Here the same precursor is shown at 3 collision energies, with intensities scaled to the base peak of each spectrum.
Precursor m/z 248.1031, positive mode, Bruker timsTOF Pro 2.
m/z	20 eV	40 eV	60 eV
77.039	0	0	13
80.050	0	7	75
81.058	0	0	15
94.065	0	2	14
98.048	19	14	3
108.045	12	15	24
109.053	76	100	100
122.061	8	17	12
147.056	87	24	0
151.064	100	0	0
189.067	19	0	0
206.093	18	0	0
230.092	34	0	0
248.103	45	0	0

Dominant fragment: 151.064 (C8H9NO2+) at low energy, 109.053 (C6H7NO+) at high energy.
Question: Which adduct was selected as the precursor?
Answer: [M+H]+
Question: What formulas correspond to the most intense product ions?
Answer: 230.092 C12H12N3O2+, 206.093 C10H12N3O2+, 189.067 C10H9N2O2+, 151.064 C8H9NO2+, 147.056 C8H7N2O+, 122.061 C7H8NO+, 109.053 C6H7NO+, 108.045 C6H6NO+
Question: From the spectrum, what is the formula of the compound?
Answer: C12H13N3O3
Question: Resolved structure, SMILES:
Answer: CC(=O)Nc1ccc(OCc2nnc(C)o2)cc1
Question: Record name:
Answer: N-{4-[(5-methyl-1,3,4-oxadiazol-2-yl)methoxy]phenyl}acetamide
